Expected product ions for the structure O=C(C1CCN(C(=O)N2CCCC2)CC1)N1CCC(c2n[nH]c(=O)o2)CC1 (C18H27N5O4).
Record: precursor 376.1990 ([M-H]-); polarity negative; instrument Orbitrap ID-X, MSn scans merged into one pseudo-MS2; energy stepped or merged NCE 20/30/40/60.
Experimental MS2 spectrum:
strong (>30%): 376.1990 41.9980
medium (5-30%): 61.9878
weak (<5%): 200.0384 121.0534
